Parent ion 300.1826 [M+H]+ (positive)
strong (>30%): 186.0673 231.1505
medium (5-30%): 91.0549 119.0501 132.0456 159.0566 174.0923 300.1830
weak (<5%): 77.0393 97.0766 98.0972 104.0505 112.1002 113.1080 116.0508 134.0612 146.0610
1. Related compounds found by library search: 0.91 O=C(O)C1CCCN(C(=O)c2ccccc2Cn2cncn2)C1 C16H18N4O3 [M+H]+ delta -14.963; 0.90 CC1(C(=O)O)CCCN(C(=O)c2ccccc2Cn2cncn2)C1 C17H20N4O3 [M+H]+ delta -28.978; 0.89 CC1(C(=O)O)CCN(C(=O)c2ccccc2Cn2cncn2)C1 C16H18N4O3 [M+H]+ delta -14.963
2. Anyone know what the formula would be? C16H21N5O
3. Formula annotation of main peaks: 231.1505 C14H19N2O+; 186.0673 C10H8N3O+; 174.0923 C11H12NO+; 119.0501 C8H7O+; 91.0549 C7H7+
4. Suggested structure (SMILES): CC1CN(C(=O)c2ccccc2Cn2cncn2)CC(C)N1
5. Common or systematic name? 3,5-dimethyl-1-{2-[(1H-1,2,4-triazol-1-yl)methyl]benzoyl}piperazine
6. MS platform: Bruker timsTOF Pro 2
7. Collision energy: stepped 20/40/60 eV
8. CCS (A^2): 170.6
